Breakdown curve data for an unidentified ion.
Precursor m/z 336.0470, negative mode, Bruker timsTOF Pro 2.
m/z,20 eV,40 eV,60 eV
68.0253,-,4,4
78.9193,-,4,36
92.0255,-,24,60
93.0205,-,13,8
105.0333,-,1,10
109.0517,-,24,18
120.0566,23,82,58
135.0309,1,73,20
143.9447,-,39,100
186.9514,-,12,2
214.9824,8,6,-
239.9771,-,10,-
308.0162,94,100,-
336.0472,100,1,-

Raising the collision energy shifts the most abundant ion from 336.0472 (C13H15BrN5O-) to 143.9447 (C4H3BrN-).
- What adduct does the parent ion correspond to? [M-H]-
- Main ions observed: 308.0162 C11H11BrN5O-; 186.9514 C5H4BrN2O-; 143.9447 C4H3BrN-; 135.0309 C5H3N4O-; 120.0566 C6H6N3-; 109.0517 C4H5N4-; 93.0205 C3HN4-; 92.0255 C4H2N3-
- Chemical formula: C13H16BrN5O
- Predicted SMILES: CCn1cc(Br)cc1C(=O)NC1(c2nnc[nH]2)CCC1
